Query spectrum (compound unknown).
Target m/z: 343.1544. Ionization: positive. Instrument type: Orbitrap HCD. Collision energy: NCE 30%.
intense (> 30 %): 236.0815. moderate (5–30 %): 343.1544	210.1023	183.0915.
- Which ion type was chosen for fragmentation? [M+H]+
- Formula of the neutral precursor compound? C21H18N4O
- Proposed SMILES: c1cccc2nc(-c3ccccc3)c(NC(=O)NCc3ccccc3)n12
- Proposed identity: 1-BENZYL-3-{2-PHENYLIMIDAZO[1,2-A]PYRIDIN-3-YL}UREA
